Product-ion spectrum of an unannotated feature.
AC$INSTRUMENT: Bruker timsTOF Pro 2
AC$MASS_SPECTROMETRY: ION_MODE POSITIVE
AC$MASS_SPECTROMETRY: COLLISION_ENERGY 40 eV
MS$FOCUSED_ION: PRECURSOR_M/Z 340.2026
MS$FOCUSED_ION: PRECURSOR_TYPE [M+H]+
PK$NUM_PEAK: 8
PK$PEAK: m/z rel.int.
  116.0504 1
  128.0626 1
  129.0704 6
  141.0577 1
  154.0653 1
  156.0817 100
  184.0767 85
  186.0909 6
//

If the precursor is [M+H]+, then M = 340.2026 - 1.0073 = 339.1953 Da.
Candidate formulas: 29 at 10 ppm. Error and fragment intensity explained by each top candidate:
C11H27FN7O2P +1.6 ppm, 92%
C20H25N3O2 +1.9 ppm, 97%
C10H23F2N9O2 +3.1 ppm, 93%
C16H21N9 +9.8 ppm, 58%
C20H25N3O2 (+1.9 ppm, RDBE 10) gives the best fit to the product ions.
Given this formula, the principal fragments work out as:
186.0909 C12H12NO+, loss of C8H14N2O
184.0767 C12H10NO+, loss of C8H16N2O
156.0817 C11H10N+, loss of C9H16N2O2
Fragmentation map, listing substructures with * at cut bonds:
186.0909 *C(=O)c1cc2cc(C)ccc2nc1C
184.0767 *C(=O)c1cc2cc(C)ccc2nc1C
156.0817 *c1cc2cc(C)ccc2nc1C
With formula C20H25N3O2, the structure that explains the spectrum is CCC(=O)NC1CCCN(C(=O)c2cc3cc(C)ccc3nc2C)C1.
